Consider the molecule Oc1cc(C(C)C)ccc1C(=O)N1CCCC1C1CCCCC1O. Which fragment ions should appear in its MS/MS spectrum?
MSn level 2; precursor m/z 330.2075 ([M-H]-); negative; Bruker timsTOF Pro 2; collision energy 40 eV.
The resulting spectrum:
119.050: 8,
120.058: 15,
134.074: 5,
135.082: 100,
160.077: 5,
163.077: 5,
166.123: 7,
178.087: 21,
179.072: 44,
312.198: 13,
328.190: 5,
330.208: 80
